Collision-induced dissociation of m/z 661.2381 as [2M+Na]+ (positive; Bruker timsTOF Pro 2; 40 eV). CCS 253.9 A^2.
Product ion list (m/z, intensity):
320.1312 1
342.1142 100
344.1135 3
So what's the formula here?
C17H21NO3S
What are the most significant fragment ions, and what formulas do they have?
342.1142 C17H21NNaO3S+
